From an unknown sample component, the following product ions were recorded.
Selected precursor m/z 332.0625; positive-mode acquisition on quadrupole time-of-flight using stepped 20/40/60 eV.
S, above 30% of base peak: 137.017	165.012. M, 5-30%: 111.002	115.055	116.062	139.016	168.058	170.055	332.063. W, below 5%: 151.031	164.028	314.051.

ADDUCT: [M+H]+
FORMULA: C16H14ClN3OS
SMILES: O=C(Cc1cn2ccsc2n1)NC1(c2cccc(Cl)c2)CC1
